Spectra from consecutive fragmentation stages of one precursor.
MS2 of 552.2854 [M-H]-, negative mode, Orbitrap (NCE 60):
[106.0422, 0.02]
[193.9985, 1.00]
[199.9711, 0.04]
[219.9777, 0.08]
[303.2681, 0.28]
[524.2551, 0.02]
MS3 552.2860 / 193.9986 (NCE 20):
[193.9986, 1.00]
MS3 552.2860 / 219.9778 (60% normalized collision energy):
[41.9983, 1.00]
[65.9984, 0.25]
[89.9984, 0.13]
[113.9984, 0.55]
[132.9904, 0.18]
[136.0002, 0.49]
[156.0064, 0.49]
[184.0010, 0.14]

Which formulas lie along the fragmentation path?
C31H42ClF3NO2-, minus C24H38O2 gives C7H4ClF3N-
C31H42ClF3NO2-, minus C23H40O gives C8H2ClF3NO-
Formula: C31H43ClF3NO2. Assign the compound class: Benzenoids > Benzene and substituted derivatives > Anilides. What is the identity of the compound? CTPB. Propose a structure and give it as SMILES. CCCCCCCCCCCCCCCc1cccc(OCC)c1C(=O)Nc1ccc(Cl)c(C(F)(F)F)c1.
